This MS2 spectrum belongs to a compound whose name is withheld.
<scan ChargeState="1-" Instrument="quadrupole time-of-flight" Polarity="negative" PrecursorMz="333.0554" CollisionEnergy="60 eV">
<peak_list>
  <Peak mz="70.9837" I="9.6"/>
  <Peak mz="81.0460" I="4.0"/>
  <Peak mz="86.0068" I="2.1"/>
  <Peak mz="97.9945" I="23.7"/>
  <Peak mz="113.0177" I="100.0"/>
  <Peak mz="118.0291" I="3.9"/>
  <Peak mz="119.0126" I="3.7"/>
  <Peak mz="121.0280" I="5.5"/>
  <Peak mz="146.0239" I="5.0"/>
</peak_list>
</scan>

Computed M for [M-H]-: 333.0554 + 1.0073 = 334.0627
10 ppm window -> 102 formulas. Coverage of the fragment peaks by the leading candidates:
C11H10F4N6S +0.9 ppm, 100%
C15H14N2O5S +1.0 ppm, 100%
C16H10N6OS -3.0 ppm, 100%
Peak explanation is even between C15H14N2O5S and C11H10F4N6S. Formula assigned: C15H14N2O5S (+1.0 ppm, RDBE 10).
Formulas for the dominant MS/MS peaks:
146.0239 C8H4NO2-, loss of C7H9NO3S
121.0280 C7H5O2-, loss of C8H8N2O3S
119.0126 C7H3O2-, loss of C8H10N2O3S
118.0291 C7H4NO-, loss of C8H9NO4S
113.0177 C4H5N2S-, loss of C11H8O5
Likely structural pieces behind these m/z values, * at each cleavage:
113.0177 *NCc1nc(*)cs1
Record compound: 2-{[2-(2,3-dihydro-1,4-benzodioxin-6-yl)acetamido]methyl}-1,3-thiazole-4-carboxylic acid [C15H14N2O5S] O=C(Cc1ccc2c(c1)OCCO2)NCc1nc(C(=O)O)cs1
